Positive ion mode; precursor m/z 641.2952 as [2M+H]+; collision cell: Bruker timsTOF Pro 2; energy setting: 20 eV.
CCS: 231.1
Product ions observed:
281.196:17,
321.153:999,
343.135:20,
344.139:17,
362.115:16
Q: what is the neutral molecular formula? C16H18F2N4O.
